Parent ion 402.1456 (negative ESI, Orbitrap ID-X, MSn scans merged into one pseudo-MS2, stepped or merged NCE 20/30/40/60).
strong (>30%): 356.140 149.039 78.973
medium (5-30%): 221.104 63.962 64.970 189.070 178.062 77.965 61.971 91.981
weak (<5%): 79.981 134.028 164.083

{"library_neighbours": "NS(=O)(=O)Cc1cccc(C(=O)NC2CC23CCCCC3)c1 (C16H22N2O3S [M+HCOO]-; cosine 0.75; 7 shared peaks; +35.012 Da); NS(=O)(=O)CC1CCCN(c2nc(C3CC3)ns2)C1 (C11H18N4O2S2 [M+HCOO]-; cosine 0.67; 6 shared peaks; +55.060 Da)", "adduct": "[M+HCOO]-", "neutral_mass": "357.1471", "formula": "C14H23N5O4S", "smiles": "Cn1c(N2CCC(NS(=O)(=O)N3CCCC3)C2)cc(=O)n(C)c1=O"}
